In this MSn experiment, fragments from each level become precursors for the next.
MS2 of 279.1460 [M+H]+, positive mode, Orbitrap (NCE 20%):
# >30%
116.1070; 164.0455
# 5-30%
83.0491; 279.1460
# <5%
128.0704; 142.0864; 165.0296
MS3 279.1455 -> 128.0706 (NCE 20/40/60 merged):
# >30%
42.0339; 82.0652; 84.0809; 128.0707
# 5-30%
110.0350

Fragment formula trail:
C13H19N4O3+ -(C7H9N3O)-> C6H10NO2+
{"formula": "C13H18N4O3", "smiles": "CN(CC1CCOC1)C(=O)Nc1cccc(C(N)=O)n1"}
